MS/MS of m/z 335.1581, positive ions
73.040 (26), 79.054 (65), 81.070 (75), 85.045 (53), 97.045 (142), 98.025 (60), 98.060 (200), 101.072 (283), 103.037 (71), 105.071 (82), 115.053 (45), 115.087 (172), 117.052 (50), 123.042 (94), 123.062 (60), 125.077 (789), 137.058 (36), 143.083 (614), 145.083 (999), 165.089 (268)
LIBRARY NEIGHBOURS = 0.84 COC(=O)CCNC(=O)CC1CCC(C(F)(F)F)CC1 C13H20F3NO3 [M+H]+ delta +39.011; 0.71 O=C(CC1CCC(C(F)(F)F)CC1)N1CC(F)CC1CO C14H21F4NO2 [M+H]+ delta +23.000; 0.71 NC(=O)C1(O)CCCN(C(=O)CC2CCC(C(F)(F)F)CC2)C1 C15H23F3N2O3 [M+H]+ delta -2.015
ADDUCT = [M+H]+
FORMULA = C15H21F3N2O3
SMILES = CCN(C(=O)CC1CCC(C(F)(F)F)CC1)C1CC(=O)NC1=O
INSTRUMENT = Bruker timsTOF Pro 2
COLLISION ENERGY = 40 eV
CCS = 176.2
